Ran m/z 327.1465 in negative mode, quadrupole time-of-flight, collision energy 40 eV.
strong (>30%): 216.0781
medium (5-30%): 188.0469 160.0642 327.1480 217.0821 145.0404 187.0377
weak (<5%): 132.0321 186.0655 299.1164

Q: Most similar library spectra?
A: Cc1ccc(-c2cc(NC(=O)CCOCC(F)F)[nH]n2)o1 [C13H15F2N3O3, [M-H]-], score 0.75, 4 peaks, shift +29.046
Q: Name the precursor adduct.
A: [M-H]-
Q: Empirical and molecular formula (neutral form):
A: C17H20N4O3
Q: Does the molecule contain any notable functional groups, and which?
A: amide; lactam; benzene ring; imidazole
Q: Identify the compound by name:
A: 1-ethyl-6-[3-(2-oxopyrrolidin-1-yl)azetidine-1-carbonyl]-2,3-dihydro-1H-1,3-benzodiazol-2-one
Q: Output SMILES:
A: CCn1c(=O)[nH]c2ccc(C(=O)N3CC(N4CCCC4=O)C3)cc21
